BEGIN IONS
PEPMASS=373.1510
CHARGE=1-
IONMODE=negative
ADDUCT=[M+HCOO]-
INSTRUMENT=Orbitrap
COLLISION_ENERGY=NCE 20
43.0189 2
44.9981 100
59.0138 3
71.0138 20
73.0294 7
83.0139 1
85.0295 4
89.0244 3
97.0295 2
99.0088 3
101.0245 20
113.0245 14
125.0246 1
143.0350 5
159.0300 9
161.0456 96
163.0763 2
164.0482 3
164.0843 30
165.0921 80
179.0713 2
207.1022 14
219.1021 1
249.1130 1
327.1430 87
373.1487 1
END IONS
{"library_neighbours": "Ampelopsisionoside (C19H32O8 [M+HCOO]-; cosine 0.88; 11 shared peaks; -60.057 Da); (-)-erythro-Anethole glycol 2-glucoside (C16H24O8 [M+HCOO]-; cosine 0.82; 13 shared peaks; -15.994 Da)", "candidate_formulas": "C16H24O7 (+1.8 ppm), C16H28Cl2F2 (-2.5 ppm), C10H25FN6OS2 (+3.9 ppm); 23 CHNOPSFCl formulas within 5 ppm", "formula": "C16H24O7", "fragments": "165.0921 C10H13O2-, 164.0843 C10H12O2-, 161.0456 C6H9O5-, 71.0138 C3H3O2-, 44.9981 CHO2-", "class": "Organooxygen compounds / Carbohydrates and carbohydrate conjugates", "np_class": "Terpenoids / Monoterpenoids", "groups": "phenol, alcohol, glycoside, benzene ring", "smiles": "Cc1cc(O)c(C(C)C)cc1OC1OC(CO)C(O)C(O)C1O", "name": "Zataroside B", "reported_from": "Origanum vulgare, Origanum syriacum"}
